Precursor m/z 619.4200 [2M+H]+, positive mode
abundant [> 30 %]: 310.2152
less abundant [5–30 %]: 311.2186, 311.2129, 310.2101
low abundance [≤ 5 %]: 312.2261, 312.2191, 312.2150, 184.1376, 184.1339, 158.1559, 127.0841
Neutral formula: C16H27N3O3
What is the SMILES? CCc1noc(C)c1NC(=O)N(CC(C)O)C1CCCCC1
What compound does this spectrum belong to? 1-cyclohexyl-3-(3-ethyl-5-methyl-1,2-oxazol-4-yl)-1-(2-hydroxypropyl)urea
Instrument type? Bruker timsTOF Pro 2
Which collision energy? 20 eV
Collision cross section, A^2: 245.1
